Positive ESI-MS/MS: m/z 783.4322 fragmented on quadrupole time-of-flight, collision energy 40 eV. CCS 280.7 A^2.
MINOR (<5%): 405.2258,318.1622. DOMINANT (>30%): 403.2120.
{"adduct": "[2M+Na]+", "formula": "C22H28N4O2", "smiles": "CC(C)NC(=O)N1CCC(C(=O)NC(c2ccccc2)c2ccccn2)CC1"}
